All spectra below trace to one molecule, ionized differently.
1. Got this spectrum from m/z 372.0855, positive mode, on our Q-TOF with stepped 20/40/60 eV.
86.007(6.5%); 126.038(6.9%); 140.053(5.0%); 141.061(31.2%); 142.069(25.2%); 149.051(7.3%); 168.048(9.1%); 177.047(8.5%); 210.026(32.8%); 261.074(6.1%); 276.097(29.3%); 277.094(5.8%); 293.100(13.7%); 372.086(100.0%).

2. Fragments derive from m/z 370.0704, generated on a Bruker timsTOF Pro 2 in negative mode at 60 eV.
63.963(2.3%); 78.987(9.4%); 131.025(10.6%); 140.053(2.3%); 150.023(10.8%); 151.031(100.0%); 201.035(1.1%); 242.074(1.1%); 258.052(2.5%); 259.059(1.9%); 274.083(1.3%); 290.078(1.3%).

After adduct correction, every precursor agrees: 371.0782 from 372.0855 as [M+H]+; 371.0777 from 370.0704 as [M-H]-.
Formula	C15H18FN3O3S2
Fragments	from the [M-H]- precursor, 151.031 C7H4FN2O-; 131.025 C7H3N2O-; 78.987 CH3O2S-
Smiles	CC(C)(C)c1ncc(C(=O)Nc2ccc(F)cc2NS(C)(=O)=O)s1
